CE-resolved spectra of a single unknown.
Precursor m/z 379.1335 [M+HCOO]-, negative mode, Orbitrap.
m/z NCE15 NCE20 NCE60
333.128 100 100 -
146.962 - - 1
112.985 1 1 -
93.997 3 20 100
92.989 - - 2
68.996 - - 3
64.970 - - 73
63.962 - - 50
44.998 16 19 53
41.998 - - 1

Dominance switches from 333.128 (C17H21N2O3S-) to 93.997 (CH4NO2S-) across the collision energy range.
1. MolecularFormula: C17H22N2O3S
2. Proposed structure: CNS(=O)(=O)C1CCN(C(=O)c2ccc3c(c2)CCC=C3)CC1
